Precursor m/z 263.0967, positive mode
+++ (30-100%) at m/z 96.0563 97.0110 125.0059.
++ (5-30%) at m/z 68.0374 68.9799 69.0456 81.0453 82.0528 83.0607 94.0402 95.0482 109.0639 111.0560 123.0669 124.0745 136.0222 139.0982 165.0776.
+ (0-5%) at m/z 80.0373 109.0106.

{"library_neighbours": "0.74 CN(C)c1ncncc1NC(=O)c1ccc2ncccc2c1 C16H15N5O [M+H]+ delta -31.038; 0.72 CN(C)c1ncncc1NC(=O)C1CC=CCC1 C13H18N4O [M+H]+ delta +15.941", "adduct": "[M+H]+", "formula": "C12H14N4OS", "smiles": "O=C(Nc1cncnc1N(C)C)c1cscc1C", "instrument": "Bruker timsTOF Pro 2", "collision_energy": "60 eV", "ccs": "161.7"}
